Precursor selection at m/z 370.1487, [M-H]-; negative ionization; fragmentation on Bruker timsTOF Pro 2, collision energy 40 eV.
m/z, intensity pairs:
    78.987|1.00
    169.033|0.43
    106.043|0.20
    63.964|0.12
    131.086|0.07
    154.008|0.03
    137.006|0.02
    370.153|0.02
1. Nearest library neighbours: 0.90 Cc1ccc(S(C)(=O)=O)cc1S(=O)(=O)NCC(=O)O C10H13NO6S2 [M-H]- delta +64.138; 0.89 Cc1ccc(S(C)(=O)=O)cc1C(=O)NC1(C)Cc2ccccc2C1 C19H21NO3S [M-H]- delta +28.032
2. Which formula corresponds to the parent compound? C21H25NO3S
3. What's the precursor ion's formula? C21H24NO3S-
4. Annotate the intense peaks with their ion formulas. 169.033 C8H9O2S-; 78.987 CH3O2S-; 63.964 O2S-
5. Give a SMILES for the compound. c1(S(C)(=O)=O)cc(C(=O)NC(C)c2ccc3c(c2)CCCC3)ccc1C
6. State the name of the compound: 3-methanesulfonyl-4-methyl-N-[1-(5,6,7,8-tetrahydronaphthalen-2-yl)ethyl]benzamide
